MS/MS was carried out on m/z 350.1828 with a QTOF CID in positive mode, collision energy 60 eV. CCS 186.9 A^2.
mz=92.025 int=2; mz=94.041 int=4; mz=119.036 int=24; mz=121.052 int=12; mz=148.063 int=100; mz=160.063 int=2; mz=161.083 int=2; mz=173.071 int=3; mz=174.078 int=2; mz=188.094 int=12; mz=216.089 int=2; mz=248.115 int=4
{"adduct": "[M+H]+", "neutral_mass": "349.1750", "formula": "C16H23N5O4", "rdbe": "8", "smiles": "COC(=O)C1(C)CN(c2ncnc3c2ncn3CC(C)(CO)CO)C1"}
